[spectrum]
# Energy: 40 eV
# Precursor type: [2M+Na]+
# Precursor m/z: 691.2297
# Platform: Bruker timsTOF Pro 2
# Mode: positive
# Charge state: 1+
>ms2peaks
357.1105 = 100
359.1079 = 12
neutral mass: 334.1197
formula: C16H19ClN4O2
